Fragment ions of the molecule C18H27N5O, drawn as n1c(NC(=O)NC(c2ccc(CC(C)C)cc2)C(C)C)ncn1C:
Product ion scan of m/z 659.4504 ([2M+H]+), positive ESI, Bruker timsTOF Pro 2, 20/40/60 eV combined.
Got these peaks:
85.1017; 57
142.0725; 455
189.1635; 1000
330.2278; 153
CCS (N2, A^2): 257.4
